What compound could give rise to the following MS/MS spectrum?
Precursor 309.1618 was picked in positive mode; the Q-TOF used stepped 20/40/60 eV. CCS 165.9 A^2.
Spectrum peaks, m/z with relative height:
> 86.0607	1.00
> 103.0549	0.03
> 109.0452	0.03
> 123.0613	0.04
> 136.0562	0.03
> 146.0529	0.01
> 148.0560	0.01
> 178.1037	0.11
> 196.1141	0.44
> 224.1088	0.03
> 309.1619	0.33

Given [M+H]+, one obtains M = 309.1618 - 1.0073 = 308.1545 Da.
At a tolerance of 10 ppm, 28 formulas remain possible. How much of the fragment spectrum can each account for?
C16H21FN2O3 +2.9 ppm, 98%
C10H22FN6O2P +6.3 ppm, 97%
C9H18F2N8O2 +7.9 ppm, 88%
Coverage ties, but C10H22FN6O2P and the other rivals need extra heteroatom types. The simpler C16H21FN2O3 is right (+2.9 ppm; RDBE 7).
Product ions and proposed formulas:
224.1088 C12H15FNO2+, loss of C4H7NO
196.1141 C11H15FNO+, loss of C5H7NO2
178.1037 C11H13FN+, loss of C5H9NO3
123.0613 C8H8F+, loss of C8H14N2O3
109.0452 C7H6F+, loss of C9H16N2O3; fluorobenzyl
86.0607 C4H8NO+, loss of C12H14FNO2
Matched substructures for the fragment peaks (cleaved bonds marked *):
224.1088 *C(=O)N1CC(C)OC(c2ccc(F)cc2)C1
196.1141 *N1CC(C)OC(c2ccc(F)cc2)C1
123.0613 *CC(*)c1ccc(F)cc1
109.0452 *C(*)c1ccc(F)cc1
Output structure CC1CN(C(=O)C2COCCN2)CC(c2ccc(F)cc2)O1, formula C16H21FN2O3.
